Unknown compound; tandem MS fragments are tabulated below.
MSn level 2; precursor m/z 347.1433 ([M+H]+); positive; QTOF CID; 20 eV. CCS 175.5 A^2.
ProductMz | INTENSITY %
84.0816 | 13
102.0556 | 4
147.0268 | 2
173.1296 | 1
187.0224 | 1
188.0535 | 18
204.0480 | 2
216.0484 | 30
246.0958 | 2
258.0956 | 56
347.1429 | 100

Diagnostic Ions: 84.0816 = tetrahydropyridinium (piperidine type)
Formula: C18H22N2O3S
Rdbe: 9
Groups: carboxylic acid, amide, tertiary amine, benzene ring, piperidine, thiophene
Smiles: CN(CC(=O)O)C1CCN(C(=O)Cc2csc3ccccc23)CC1
Name: 2-({1-[2-(1-benzothiophen-3-yl)acetyl]piperidin-4-yl}(methyl)amino)acetic acid
